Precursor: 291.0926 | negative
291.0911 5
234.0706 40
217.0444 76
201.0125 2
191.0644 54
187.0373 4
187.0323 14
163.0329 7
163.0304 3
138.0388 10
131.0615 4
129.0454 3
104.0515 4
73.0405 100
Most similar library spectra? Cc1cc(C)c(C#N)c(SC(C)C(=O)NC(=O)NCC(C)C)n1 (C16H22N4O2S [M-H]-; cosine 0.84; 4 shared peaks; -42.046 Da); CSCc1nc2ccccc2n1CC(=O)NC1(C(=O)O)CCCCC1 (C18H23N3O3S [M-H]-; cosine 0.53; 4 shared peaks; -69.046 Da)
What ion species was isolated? [M-H]-
Monoisotopic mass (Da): 292.0994
Predicted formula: C13H16N4O2S
Which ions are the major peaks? 217.0444 C11H9N2OS-; 191.0644 C10H11N2S-; 73.0405 C2H5N2O-
Which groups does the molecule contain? amide, imide, nitrile, urea, thioether, pyridine
Structure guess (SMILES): CNC(=O)NC(=O)C(C)Sc1nc(C)cc(C)c1C#N
Which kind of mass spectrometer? Bruker timsTOF Pro 2
Collision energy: stepped 20/40/60 eV
CCS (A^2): 169.9
